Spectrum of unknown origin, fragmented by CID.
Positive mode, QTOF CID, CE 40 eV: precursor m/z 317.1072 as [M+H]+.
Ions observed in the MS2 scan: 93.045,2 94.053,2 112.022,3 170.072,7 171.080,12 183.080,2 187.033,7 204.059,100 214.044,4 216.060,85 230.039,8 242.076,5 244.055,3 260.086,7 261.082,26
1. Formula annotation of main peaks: 261.082 C12H13N4OS+; 230.039 C11H8N3OS+; 216.060 C11H10N3S+; 204.059 C10H10N3S+; 170.072 C10H8N3+
2. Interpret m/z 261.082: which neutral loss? C3H4O
3. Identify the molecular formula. C15H16N4O2S
4. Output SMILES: CCC(=O)NCC(=O)Nc1ccnc(Sc2ccccn2)c1
